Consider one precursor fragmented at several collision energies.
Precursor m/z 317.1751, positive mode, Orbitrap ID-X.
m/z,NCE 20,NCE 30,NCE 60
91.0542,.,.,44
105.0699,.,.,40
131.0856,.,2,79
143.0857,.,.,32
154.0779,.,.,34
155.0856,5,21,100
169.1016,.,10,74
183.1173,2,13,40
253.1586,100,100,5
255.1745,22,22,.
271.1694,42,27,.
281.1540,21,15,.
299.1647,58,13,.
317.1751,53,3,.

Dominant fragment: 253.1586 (C18H21O+) at low energy, 155.0856 (C12H11+) at high energy.
Q: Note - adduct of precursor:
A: [M+H]+
Q: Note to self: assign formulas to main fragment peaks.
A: 299.1647 C19H23O3+; 281.1540 C19H21O2+; 271.1694 C18H23O2+; 255.1745 C18H23O+; 253.1586 C18H21O+; 183.1173 C14H15+; 169.1016 C13H13+; 155.0856 C12H11+
Q: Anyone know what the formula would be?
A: C19H24O4
Q: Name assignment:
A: 11a-Hydroxy-4,4,9-trimethyl-9-vinyl-1,2,3,4,9,10,11,11a-octahydrodibenzo[c,e]oxepine-5,7-dione
Q: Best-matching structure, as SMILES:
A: C=CC1(C)C=C2C(=O)OC(=O)C3=C(CCCC3(C)C)C2(O)CC1
